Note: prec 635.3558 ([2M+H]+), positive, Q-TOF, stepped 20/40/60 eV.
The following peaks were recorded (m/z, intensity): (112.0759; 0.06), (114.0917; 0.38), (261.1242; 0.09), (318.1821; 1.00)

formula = C17H23N3O3
groups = amide; tertiary amine; benzene ring; morpholine
smiles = CC1CN(CC(=O)Nc2cccc(C(=O)NC3CC3)c2)CCO1
